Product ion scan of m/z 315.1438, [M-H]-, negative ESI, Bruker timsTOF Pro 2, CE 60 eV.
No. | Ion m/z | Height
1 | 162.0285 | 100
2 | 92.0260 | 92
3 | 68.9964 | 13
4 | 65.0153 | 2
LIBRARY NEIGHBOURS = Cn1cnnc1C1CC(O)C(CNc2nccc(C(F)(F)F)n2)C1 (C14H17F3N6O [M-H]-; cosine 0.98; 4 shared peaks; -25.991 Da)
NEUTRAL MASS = 316.1511
FORMULA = C14H19F3N4O
SMILES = CC(C)(C)C1NC(=O)CCC1Nc1nccc(C(F)(F)F)n1
NAME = (5R,6S)-6-tert-butyl-5-{[4-(trifluoromethyl)pyrimidin-2-yl]amino}piperidin-2-one
